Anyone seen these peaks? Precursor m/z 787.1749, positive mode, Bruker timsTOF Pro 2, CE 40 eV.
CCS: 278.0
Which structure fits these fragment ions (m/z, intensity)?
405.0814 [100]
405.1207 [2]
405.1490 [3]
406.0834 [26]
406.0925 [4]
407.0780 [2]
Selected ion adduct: [2M+Na]+. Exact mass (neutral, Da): 382.0922. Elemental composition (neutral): C19H18N4OS2. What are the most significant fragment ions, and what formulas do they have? 405.0814 C19H18N4NaOS2+.
